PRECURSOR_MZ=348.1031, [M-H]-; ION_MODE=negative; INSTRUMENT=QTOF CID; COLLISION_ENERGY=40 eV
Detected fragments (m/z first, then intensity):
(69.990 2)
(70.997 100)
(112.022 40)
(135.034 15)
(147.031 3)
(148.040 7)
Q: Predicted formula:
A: C16H19N3O4S
Q: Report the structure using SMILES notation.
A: COc1cc(CNC(=O)c2sc(C)nc2C)ccc1OCC(N)=O
Q: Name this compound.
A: N-{[4-(carbamoylmethoxy)-3-methoxyphenyl]methyl}-2,4-dimethyl-1,3-thiazole-5-carboxamide
